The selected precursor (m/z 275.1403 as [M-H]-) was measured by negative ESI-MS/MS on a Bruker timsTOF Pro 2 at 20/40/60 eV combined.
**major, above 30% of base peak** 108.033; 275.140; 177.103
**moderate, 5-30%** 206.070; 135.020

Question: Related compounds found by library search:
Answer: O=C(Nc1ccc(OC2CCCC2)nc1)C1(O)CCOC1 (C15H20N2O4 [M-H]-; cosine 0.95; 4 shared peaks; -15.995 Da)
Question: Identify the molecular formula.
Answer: C15H20N2O3
Question: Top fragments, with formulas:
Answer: 206.070 C10H10N2O3-; 177.103 C10H13N2O-; 135.020 C6H3N2O2-; 108.033 C5H4N2O-
Question: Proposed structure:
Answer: c1cc(OC2CCCC2)ncc1NC(=O)C(O)C1CC1
